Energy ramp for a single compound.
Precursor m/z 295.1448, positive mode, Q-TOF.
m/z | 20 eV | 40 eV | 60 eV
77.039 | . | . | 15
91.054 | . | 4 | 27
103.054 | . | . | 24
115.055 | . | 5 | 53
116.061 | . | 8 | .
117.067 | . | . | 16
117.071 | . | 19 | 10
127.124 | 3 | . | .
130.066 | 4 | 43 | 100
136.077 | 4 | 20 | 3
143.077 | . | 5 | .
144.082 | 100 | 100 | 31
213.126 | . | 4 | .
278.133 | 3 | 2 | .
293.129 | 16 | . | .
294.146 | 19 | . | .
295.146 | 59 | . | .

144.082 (C10H10N+) dominates at low energy and 130.066 (C9H8N+) at high energy.
Give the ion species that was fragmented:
[M+H-H2O]+
Assign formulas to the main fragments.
144.082 C10H10N+; 136.077 C8H10NO+; 130.066 C9H8N+; 117.071 C9H9+; 117.067 C4H9N2O2+; 115.055 C9H7+; 103.054 C8H7+; 91.054 C7H7+
Provide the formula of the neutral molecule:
C18H20N2O3
Candidate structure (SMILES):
COc1cccc(NC(=O)CN2CC(O)Cc3ccccc32)c1
